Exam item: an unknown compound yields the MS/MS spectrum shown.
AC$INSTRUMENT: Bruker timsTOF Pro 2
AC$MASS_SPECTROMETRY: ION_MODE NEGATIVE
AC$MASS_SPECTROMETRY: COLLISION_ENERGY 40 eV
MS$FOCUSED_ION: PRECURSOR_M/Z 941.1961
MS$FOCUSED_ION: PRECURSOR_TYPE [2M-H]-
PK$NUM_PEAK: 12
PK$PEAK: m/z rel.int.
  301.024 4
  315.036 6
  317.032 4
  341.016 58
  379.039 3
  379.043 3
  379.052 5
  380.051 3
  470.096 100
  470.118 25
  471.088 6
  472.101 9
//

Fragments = 341.016 C17H10ClN2O2S-
Formula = C23H22ClN3O4S
Smiles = O=C(O)C1CCN(C(=O)CSc2nc3cc(Cl)ccc3c(=O)n2Cc2ccccc2)CC1
Name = 1-{2-[(3-benzyl-7-chloro-4-oxo-3,4-dihydroquinazolin-2-yl)sulfanyl]acetyl}piperidine-4-carboxylic acid
